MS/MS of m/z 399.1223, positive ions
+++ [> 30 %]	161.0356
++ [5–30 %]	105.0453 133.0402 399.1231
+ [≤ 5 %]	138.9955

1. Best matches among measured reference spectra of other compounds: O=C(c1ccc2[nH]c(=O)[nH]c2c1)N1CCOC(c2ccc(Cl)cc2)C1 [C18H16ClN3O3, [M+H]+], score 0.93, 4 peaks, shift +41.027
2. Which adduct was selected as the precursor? [M+H]+
3. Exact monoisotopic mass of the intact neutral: 398.1146
4. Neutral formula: C20H19ClN4O3
5. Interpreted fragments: 133.0402 C7H5N2O+, 105.0453 C6H5N2+
6. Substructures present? amide; benzene ring; imidazole; aryl chloride
7. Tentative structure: O=C(c1ccc(Cl)cc1)N1CCCN(C(=O)c2ccc3[nH]c(=O)[nH]c3c2)CC1
8. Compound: 5-[4-(4-chlorobenzoyl)-1,4-diazepane-1-carbonyl]-2,3-dihydro-1H-1,3-benzodiazol-2-one
9. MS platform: Bruker timsTOF Pro 2
10. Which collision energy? stepped 20/40/60 eV
11. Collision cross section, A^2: 195.7
